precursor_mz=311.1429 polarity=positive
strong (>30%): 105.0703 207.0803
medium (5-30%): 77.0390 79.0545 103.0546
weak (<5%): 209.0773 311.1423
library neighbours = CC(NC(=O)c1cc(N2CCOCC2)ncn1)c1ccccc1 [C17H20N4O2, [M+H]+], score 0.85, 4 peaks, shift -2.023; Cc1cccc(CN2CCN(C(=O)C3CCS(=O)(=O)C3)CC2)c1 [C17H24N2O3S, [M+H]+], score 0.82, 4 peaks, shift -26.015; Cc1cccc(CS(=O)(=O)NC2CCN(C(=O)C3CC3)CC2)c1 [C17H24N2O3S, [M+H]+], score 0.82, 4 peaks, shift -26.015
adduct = [M+H]+
formula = C15H22N2O3S
fragments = 105.0703 C8H9+, 103.0546 C8H7+, 79.0545 C6H7+, 77.0390 C6H5+
rdbe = 6
smiles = C1C(NC(=O)CN(C)C(C)c2ccccc2)CCS1(=O)=O
instrument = Bruker timsTOF Pro 2
collision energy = 20/40/60 eV combined
ccs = 174.7
